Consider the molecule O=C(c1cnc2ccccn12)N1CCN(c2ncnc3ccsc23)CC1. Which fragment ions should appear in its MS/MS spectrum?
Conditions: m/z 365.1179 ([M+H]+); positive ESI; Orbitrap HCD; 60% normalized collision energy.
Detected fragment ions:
[
90.0337/3
96.0442/3 C5H6NO+
117.0446/8 C7H5N2+
119.0603/3 C7H7N2+
145.0395/100 C8H5N2O+
151.0324/3
178.0434/3 C8H8N3S+
188.0820/3 C10H10N3O+
204.0592/6 C10H10N3S+
214.0977/3 C12H12N3O+
]
